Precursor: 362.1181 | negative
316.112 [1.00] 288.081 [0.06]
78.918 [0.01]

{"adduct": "[M+HCOO]-", "neutral_mass": "317.1198", "candidate_formulas": "C16H19N3O2S (+0.3 ppm), C9H19N9S2 (-1.8 ppm), C11H19F4N3OS (+4.4 ppm); 24 CHNOPSFCl formulas within 5 ppm", "formula": "C16H19N3O2S", "neutral_losses": "CH2O2 (formic acid from the adduct) to 316.112", "smiles": "Cc1nc(Nc2ccc(S(C)(=O)=O)cc2)cc(C2CCC2)n1", "name": "6-cyclobutyl-N-(4-methanesulfonylphenyl)-2-methylpyrimidin-4-amine", "instrument": "Orbitrap ID-X", "collision_energy": "NCE 30%"}
